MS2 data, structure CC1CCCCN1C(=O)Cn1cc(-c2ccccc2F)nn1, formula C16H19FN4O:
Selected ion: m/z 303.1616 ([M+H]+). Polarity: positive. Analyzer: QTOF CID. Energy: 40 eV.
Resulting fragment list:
**> 30 %** 98.0971, 112.1128
**5–30 %** 81.0708, 140.1075
**≤ 5 %** 70.0660
CCS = 175.1
